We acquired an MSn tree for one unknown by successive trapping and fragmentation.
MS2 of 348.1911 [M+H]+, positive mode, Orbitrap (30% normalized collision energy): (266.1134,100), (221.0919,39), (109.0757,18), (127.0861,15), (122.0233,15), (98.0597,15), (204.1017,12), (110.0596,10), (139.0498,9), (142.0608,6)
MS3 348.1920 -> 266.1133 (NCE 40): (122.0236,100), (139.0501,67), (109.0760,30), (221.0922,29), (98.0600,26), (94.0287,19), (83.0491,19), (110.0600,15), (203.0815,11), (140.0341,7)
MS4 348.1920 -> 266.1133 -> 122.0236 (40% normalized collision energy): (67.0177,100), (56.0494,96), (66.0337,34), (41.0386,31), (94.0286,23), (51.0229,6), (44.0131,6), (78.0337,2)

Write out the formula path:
C18H26N3O4+ -(C6H10)-> C12H16N3O4+ -(C6H12N2O2)-> C6H4NO2+
formula	C18H25N3O4
smiles	C1CN(C(=O)c2ccnc(OC3CCCCC3)c2)CCC1(O)C(N)=O
name	1-[2-(cyclohexyloxy)pyridine-4-carbonyl]-4-hydroxypiperidine-4-carboxamide
